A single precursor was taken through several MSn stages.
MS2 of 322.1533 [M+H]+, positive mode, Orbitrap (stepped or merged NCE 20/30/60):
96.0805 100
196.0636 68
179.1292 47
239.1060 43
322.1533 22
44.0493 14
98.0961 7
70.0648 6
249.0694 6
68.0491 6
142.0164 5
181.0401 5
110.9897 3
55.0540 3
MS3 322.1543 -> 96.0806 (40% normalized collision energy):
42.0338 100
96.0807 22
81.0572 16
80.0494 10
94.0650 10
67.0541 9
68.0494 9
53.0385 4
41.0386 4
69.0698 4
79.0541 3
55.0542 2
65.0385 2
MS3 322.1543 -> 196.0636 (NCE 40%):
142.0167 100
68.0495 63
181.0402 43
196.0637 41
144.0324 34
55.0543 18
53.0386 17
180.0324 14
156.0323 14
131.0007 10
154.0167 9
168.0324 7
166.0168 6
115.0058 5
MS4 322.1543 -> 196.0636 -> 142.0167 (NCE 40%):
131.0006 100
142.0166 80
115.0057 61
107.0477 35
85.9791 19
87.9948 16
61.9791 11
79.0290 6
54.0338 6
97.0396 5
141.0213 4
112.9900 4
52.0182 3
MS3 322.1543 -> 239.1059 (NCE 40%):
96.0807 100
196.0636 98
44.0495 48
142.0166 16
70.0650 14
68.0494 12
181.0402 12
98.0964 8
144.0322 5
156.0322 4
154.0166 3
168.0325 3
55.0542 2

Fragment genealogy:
C14H21ClN7+ -(C8H11ClN6)-> C6H10N+
C14H21ClN7+ -(C5H10N4)-> C9H11ClN3+ -(C4H6)-> C5H5ClN3+
C14H21ClN7+ -(C3H5N3)-> C11H16ClN4+
formula	C14H20ClN7
smiles	C(c1ncnn1C)N1CCC(N(C)c2ncc(Cl)cn2)CC1
